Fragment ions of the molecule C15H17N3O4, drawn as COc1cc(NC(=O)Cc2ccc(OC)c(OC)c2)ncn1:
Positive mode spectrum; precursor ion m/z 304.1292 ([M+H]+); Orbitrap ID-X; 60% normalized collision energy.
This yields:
# + (below 5%)
42.0336; 91.0539; 135.0437; 136.0518
# ++ (5-30%)
59.0601; 68.0127; 107.0489; 108.0566
# +++ (above 30% of base peak)
85.0393; 126.0659; 151.0752
